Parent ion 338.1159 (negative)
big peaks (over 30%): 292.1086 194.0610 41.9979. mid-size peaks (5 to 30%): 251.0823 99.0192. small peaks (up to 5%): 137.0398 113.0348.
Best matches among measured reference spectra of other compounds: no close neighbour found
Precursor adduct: [M+HCOO]-
Formulas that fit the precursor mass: C14H16FN3O3 (+0.4 ppm), C12H18F3N3S (+1.2 ppm), C10H15N9S (+2.0 ppm), C9H16F5N3O2 (+4.9 ppm); 16 CHNOPSFCl formulas within 5 ppm
So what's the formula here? C14H16FN3O3
Looking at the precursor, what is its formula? C15H17FN3O5-
Peak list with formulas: 41.9979 CNO-
Diagnostic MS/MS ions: 41.9979 = cyanate
Report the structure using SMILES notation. Cc1nocc1NC(=O)NCC(C)(O)c1ccc(F)cc1
MS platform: Orbitrap ID-X
Which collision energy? NCE 15/20/60 merged
